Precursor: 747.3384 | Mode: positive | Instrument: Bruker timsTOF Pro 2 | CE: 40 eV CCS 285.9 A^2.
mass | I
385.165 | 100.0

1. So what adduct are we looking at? [2M+Na]+
2. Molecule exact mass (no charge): 362.1743
3. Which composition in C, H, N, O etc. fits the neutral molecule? C21H22N4O2
4. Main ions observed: 385.165 C21H22N4NaO2+
